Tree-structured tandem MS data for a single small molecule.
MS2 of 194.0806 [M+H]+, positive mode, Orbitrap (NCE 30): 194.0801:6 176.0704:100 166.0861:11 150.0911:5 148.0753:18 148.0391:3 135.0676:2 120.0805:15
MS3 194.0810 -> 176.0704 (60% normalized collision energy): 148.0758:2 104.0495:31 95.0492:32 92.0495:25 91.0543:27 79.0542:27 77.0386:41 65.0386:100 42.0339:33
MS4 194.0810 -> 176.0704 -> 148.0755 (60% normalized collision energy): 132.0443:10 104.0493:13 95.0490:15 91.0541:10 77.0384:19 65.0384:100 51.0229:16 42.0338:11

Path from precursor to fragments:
C10H12NO3+ -(H2O)-> C10H10NO2+ -(CO)-> C9H10NO+
State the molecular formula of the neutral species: C10H11NO3. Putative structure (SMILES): CN1CCOc2c(C(=O)O)cccc21.
